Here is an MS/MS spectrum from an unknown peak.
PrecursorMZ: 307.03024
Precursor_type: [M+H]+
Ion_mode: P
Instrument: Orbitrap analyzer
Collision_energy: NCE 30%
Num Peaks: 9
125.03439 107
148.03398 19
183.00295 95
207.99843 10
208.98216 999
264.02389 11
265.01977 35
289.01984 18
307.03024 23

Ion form [M+H]+; neutral M computed as 307.03024 - 1.0073 = 306.0230.
Of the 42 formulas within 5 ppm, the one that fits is C14H11ClN2O2S (0.0 ppm, RDBE 10).
Working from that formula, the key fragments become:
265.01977 C12H10ClN2OS+, loss of C2H2O
208.98216 C10H6ClOS+, loss of C4H6N2O
183.00295 C9H8ClS+, loss of C5H4N2O2
125.03439 C5H5N2O2+, loss of C9H7ClS
These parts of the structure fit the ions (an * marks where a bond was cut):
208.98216 *C(=O)c1sc2cc(C)ccc2c1Cl
183.00295 *c1sc2cc(C)ccc2c1Cl
125.03439 *C(=O)Nc1cc(C)on1
Confirmed: Cc1ccc2c(Cl)c(C(=O)Nc3cc(C)on3)sc2c1 (C14H11ClN2O2S).
